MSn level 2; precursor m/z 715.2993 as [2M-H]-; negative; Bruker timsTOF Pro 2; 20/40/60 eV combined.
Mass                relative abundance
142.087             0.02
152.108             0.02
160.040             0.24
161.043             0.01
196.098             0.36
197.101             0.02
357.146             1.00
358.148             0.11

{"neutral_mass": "358.1529", "formula": "C19H22N2O5", "fragments": "357.146 C19H21N2O5-, 196.098 C10H14NO3-, 160.040 C9H6NO2-", "smiles": "Cc1ccc2c(c1)C(=O)N(CCC(=O)NC1(C(=O)O)CCCCC1)C2=O"}
